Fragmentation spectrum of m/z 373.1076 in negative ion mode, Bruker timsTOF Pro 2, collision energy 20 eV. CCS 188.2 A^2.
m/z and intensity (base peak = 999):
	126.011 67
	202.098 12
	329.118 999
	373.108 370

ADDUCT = [M-H]-
NEUTRAL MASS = 374.1146
PRECURSOR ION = C18H18ClN4O3-
FORMULA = C18H19ClN4O3
RDBE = 11
SMILES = O=C(CN1CCN(c2cccc(C(=O)O)n2)CC1)Nc1ccc(Cl)cc1
